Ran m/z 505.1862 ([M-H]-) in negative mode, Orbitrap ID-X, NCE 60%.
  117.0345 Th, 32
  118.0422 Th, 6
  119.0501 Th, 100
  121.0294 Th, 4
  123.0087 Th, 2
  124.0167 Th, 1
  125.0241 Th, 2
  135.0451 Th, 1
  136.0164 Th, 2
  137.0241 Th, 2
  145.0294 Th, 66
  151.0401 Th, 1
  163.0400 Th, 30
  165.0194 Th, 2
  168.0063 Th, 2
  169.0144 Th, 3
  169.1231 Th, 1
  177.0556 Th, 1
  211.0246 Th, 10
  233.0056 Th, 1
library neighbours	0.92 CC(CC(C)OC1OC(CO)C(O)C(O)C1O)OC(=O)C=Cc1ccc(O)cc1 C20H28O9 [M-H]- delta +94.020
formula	C29H30O8
fragments	163.0400 C9H7O3-; 145.0294 C9H5O2-; 119.0501 C8H7O-; 118.0422 C8H6O-; 117.0345 C8H5O-
diagnostic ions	163.0400 = coumarate
rdbe	15
class	Lignans, neolignans and related compounds > Furanoid lignans > Tetrahydrofuran lignans
name	Lariciresinol p-coumarate
smiles	COc1cc(CC2COC(c3ccc(O)c(OC)c3)C2COC(=O)C=Cc2ccc(O)cc2)ccc1O
reported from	Larix gmelinii
